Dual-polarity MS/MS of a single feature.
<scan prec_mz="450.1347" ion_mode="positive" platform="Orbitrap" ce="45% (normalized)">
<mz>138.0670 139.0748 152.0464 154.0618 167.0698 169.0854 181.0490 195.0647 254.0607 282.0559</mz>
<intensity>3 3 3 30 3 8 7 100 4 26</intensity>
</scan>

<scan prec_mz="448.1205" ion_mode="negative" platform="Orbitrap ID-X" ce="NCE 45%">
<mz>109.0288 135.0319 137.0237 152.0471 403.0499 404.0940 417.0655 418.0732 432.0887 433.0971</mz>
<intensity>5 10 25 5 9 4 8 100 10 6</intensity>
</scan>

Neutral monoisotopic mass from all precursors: 449.1274 from 450.1347 as [M+H]+; 449.1278 from 448.1205 as [M-H]-.
Formula: C25H20FNO6
Fragments: from the [M+H]+ precursor, 282.0559 C16H9FNO3+, 195.0647 C10H11O4+, 181.0490 C9H9O4+, 169.0854 C9H13O3+, 154.0618 C8H10O3+
Smiles: COc1cc(C(=O)Nc2ccc3oc(-c4ccccc4F)cc(=O)c3c2)cc(OC)c1OC
